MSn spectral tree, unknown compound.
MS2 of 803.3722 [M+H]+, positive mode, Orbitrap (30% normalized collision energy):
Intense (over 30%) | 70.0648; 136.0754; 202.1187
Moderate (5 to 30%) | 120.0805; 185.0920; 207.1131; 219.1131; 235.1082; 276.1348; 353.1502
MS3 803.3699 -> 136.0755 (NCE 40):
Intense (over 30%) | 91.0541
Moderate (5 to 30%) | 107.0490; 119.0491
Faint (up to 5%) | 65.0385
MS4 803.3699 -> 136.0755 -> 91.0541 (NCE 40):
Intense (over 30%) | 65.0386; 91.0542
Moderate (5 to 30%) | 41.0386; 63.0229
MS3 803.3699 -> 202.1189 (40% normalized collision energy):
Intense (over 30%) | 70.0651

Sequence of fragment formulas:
C40H51N8O10+ -(C32H41N7O9)-> C8H10NO+ -(CH3NO)-> C7H7+
C40H51N8O10+ -(C32H35N5O7)-> C8H16N3O3+
Best-fit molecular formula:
C40H50N8O10
What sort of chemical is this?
Carboxylic acids and derivatives / Amino acids, peptides, and analogues
Molecular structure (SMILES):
CC(NC(=O)C(N)Cc1ccc(O)cc1)C(=O)NC(Cc1ccccc1)C(=O)NCC(=O)NC(Cc1ccc(O)cc1)C(=O)N1CCCC1C(=O)NC(CO)C(N)=O
What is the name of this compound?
Dermorphin
